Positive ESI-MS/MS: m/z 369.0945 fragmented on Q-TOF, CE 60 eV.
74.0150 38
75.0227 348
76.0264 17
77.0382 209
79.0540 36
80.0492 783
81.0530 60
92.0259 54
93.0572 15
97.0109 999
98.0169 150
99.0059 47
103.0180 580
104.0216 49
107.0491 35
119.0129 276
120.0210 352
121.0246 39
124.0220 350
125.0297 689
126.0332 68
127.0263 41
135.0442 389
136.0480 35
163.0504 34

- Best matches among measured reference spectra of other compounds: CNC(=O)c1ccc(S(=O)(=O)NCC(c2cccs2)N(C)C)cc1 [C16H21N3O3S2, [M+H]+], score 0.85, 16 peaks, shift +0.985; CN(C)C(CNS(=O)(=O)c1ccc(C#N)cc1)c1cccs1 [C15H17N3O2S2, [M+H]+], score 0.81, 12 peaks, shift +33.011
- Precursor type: [M+H]+
- Neutral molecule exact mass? 368.0864
- Chemical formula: C16H20N2O4S2
- Best-matching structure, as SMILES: COC(=O)c1ccc(S(=O)(=O)NCC(c2cccs2)N(C)C)cc1
